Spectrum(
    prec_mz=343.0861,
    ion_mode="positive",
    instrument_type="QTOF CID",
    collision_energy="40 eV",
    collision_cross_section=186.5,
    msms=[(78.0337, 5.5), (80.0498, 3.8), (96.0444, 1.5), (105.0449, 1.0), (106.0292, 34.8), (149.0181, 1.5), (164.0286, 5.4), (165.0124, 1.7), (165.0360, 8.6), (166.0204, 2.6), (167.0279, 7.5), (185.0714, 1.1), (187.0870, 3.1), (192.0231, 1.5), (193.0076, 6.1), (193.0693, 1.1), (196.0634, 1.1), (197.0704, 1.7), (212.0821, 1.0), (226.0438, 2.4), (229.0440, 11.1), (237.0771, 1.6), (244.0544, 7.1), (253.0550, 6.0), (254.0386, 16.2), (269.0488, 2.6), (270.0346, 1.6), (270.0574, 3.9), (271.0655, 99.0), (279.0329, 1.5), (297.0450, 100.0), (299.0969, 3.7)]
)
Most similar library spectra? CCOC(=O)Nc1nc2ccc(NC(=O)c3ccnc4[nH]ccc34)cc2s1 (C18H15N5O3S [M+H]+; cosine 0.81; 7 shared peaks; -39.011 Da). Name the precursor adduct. [M+H]+. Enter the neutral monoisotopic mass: 342.0787. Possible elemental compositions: C16H14N4O3S (+0.5 ppm), C10H20Cl2N6OS (-2.4 ppm), C19H10F4N2 (+2.4 ppm), C12H18F3N2O2PS (+2.8 ppm), C9H14F3N6O3P (-8.4 ppm); 100 CHNOPSFCl formulas within 10 ppm. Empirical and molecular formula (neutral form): C16H14N4O3S. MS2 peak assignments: 297.0450 C14H9N4O2S+; 271.0655 C13H11N4OS+; 254.0386 C13H8N3OS+; 167.0279 C7H7N2OS+; 106.0292 C6H4NO+. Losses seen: C2H6O (ethanol) to 297.0450. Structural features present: amide, carbamate, benzene ring, pyridine, thiazole. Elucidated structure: CCOC(=O)Nc1nc2ccc(NC(=O)c3cccnc3)cc2s1. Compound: ethyl N-[6-(pyridine-3-amido)-1,3-benzothiazol-2-yl]carbamate.
